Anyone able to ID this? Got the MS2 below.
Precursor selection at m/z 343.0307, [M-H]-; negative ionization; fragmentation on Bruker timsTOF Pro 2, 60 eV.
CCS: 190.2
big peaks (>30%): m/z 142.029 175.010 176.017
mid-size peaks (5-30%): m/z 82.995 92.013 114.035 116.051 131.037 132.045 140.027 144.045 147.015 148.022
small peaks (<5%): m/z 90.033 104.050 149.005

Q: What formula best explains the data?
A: C17H13ClN2O2S
Q: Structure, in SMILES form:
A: Cc1cc(Cl)ccc1NC(=O)c1ccc(-c2cccs2)[nH]c1=O
